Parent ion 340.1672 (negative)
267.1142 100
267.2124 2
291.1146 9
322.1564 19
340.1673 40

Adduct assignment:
[M-H]-
What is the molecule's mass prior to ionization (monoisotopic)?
341.1739
Which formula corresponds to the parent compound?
C19H23N3O3
Give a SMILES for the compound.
c1ccccc1-c1ccc(C(=O)N2CCCC(O)(CC(=O)NC)C2)[nH]1
Instrument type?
Bruker timsTOF Pro 2
CE:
20 eV
Collision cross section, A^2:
179.0
